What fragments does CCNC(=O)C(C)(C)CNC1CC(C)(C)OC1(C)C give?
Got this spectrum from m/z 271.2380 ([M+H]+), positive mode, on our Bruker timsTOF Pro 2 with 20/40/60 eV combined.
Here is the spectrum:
271.239 48
215.176 100
213.197 5
197.165 13
156.139 8
145.134 5
142.123 2
140.144 3
138.128 5
128.107 12
126.128 15
124.112 10
116.107 7
109.101 4
100.076 23
98.097 8
82.065 7
72.081 5
72.044 3
70.065 3
